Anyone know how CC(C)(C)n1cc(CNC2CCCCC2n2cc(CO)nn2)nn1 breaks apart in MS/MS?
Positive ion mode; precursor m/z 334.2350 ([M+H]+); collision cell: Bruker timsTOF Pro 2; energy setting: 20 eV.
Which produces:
98.0972 | 152; 110.0974 | 92; 125.1081 | 98; 134.0972 | 173; 151.1239 | 343; 169.1344 | 169; 179.1281 | 411; 206.1408 | 388; 232.1564 | 555; 235.1926 | 210; 250.1674 | 298; 262.2033 | 495; 276.2190 | 94; 278.1732 | 208; 288.2190 | 999; 334.2359 | 777
Collision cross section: 187.6
